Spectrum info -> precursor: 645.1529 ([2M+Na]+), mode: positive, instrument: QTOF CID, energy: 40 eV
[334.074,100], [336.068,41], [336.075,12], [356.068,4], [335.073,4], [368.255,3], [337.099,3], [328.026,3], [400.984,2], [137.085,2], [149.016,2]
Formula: C17H14ClN3O
Smiles: O=C(NCc1ccc(Cl)cc1)c1cccc(-n2cccn2)c1
